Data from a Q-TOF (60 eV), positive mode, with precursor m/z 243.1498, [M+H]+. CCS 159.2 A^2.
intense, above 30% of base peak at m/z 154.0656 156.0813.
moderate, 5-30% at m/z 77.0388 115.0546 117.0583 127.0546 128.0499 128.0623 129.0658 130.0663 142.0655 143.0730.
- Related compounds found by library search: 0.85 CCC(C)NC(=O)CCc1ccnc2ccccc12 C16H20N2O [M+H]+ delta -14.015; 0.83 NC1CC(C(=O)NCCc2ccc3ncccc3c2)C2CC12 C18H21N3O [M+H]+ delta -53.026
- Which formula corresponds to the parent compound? C15H18N2O
- Precursor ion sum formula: C15H19N2O+
- Present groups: amide; benzene ring; pyridine
- SMILES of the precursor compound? CCCNC(=O)CCc1ccnc2ccccc12
- Compound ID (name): N-propyl-3-(quinolin-4-yl)propanamide
